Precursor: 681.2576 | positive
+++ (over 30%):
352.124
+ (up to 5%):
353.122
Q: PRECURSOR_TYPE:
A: [2M+Na]+
Q: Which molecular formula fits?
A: C15H18F3N3O2
Q: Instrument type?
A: Bruker timsTOF Pro 2
Q: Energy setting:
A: 20 eV
Q: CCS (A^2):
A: 236.7
